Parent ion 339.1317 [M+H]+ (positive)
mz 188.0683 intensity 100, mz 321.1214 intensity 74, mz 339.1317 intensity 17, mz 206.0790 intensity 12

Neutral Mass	338.1242
Formula	C17H17F3N2O2
Fragments	321.1214 C17H16F3N2O+, 206.0790 C9H11F3NO+, 188.0683 C9H9F3N+
Smiles	Cc1ccc(NC(=O)NCC(O)c2ccc(C(F)(F)F)cc2)cc1
Instrument	Orbitrap ID-X
Collision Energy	NCE 15
